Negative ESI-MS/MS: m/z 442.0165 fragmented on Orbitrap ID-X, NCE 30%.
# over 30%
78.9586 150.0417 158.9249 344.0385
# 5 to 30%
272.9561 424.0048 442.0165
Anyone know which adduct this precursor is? [M-H]-
Which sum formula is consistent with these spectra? C10H15N5O11P2
Parent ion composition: C10H14N5O11P2-
Interpreted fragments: 424.0048 C10H12N5O10P2-; 344.0385 C10H11N5O7P-; 158.9249 HO6P2-; 150.0417 C5H4N5O-; 78.9586 O3P-
Biosynthetic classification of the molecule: Carbohydrates; Nucleosides; Purine nucleos(t)ides
Structure, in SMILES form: n1c(N)[nH]c2c(ncn2C2OC(COP(=O)(O)OP(=O)(O)O)C(O)C2O)c1=O
What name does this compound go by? Guanosine Diphosphate
